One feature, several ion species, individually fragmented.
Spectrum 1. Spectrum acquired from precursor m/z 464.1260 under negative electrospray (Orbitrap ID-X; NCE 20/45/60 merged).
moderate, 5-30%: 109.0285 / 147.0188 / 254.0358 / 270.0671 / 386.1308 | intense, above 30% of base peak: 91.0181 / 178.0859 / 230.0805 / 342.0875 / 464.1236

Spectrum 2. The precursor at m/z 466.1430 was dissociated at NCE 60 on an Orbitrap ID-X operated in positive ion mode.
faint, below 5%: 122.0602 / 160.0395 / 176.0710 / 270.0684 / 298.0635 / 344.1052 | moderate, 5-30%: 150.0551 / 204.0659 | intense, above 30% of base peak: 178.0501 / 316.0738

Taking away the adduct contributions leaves 465.1333 from 464.1260 as [M-H]-, 465.1357 from 466.1430 as [M+H]+.
- What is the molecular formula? C26H24ClNO5
- Assigned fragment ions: from the [M-H]- precursor, 342.0875 C19H17ClNO3-; 270.0671 C16H13ClNO-; 178.0859 C10H12NO2-; 109.0285 C6H5O2-; 91.0181 C6H3O-
- Can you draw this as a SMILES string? CCOC(=O)C1=C(C)NC2=C(C(=O)CC(c3ccc(Cl)cc3)C2)C1c1ccc2c(c1)OCO2
